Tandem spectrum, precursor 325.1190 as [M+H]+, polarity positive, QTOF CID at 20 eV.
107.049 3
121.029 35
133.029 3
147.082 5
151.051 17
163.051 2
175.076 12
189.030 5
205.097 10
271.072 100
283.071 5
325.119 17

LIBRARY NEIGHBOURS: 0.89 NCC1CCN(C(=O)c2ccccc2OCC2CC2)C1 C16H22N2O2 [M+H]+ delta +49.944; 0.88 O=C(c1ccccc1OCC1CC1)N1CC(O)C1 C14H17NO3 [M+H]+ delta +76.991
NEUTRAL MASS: 324.1110
CANDIDATE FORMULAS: C9H18FN6O4P (+1.9 ppm), C18H16N2O4 (+2.2 ppm), C11H13FN8O3 (+7.0 ppm); 62 CHNOPSFCl formulas within 10 ppm
FORMULA: C18H16N2O4
PRECURSOR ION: C18H17N2O4+
GROUPS: amide, benzene ring
SMILES: [nH]1c(=O)oc2ccc(NC(=O)c3ccccc3OCC3CC3)cc12
